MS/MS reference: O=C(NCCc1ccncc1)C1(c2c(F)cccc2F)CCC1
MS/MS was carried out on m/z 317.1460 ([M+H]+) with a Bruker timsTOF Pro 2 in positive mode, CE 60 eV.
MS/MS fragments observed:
77.040 9
78.035 6
79.055 4
80.050 2
106.066 100
127.036 8 C7H5F2+
133.046 3
CCS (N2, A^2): 168.9
